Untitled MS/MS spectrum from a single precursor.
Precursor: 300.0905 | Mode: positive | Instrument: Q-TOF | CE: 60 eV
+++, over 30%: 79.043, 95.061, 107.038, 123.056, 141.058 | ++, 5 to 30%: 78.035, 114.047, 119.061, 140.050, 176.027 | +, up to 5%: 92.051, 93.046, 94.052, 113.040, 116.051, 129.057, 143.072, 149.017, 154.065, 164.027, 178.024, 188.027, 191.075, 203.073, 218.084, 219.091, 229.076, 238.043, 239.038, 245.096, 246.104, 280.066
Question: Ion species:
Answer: [M+H]+
Question: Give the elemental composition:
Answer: C16H14ClN3O
Question: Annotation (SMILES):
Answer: N(Cc1cc(Cl)cc2cccnc12)c1cnccc1CO
